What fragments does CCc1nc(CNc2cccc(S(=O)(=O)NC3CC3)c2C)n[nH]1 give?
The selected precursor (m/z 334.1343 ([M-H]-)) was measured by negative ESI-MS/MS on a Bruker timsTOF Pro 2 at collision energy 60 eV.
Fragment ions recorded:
mz_values = { 63.9645, 64.9712, 77.9649, 79.9828, 92.0496, 105.0589, 106.0664, 106.0732, 107.0483, 109.0649, 120.0121, 131.0611, 159.0918, 169.0174, 170.0290, 195.0212 };
intensity_values = { 41, 22, 7, 14, 9, 96, 57, 8, 5, 55, 32, 26, 6, 11, 100, 6 };
label = ["", "HO2S-", "NO2S-", "H2NO2S-", "", "C7H7N-", "C7H8N-", "", "", "", "C3H6NO2S-", "", "", "", "C7H8NO2S-", ""]
CCS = 178.3
